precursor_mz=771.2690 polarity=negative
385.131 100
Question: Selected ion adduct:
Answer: [2M-H]-
Question: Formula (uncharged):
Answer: C22H18N4O3
Question: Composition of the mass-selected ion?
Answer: C44H35N8O6-
Question: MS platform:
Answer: Bruker timsTOF Pro 2
Question: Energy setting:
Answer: 20 eV
Question: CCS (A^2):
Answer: 260.1
